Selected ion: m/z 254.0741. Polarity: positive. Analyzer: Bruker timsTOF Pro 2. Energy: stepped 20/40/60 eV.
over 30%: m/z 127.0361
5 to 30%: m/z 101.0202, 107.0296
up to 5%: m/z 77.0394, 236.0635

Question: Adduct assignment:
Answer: [M+H]+
Question: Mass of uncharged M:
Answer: 253.0663
Question: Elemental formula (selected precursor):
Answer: C11H10F2N3O2+
Question: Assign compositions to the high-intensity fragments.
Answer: 127.0361 C7H5F2+, 107.0296 C7H4F+
Question: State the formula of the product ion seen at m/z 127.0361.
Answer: C7H5F2+
Question: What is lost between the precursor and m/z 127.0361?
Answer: C4H5N3O2
Question: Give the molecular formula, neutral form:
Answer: C11H9F2N3O2
Question: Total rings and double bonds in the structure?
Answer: 8
Question: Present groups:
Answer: carboxylic acid; benzene ring; aryl fluoride
Question: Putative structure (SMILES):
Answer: Cc1c(C(=O)O)nnn1Cc1ccc(F)cc1F
